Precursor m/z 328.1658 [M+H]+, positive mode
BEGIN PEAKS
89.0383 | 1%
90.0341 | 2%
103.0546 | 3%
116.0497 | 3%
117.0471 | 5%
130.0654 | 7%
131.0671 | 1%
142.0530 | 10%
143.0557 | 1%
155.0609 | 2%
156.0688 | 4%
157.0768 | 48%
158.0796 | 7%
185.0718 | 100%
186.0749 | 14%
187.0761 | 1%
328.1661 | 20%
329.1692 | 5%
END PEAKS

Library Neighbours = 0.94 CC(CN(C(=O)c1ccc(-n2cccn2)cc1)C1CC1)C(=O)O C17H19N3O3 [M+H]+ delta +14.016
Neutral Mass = 327.1583
Candidate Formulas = C18H21N3O3 (+0.7 ppm), C12H27Cl2N5O (-2.3 ppm), C16H26NO4P (-4.3 ppm), C13H27F2N3S2 (-8.9 ppm), C15H31Cl2NS (+9.5 ppm); 37 CHNOPSFCl formulas within 10 ppm
Formula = C18H21N3O3
Rdbe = 10
Smiles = COC(=O)C1CCN(C(=O)c2ccc3nc(C)c(C)nc3c2)CC1
Name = methyl 1-(2,3-dimethylquinoxaline-6-carbonyl)piperidine-4-carboxylate
Instrument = Bruker timsTOF Pro 2
Collision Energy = stepped 20/40/60 eV
Ccs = 183.0
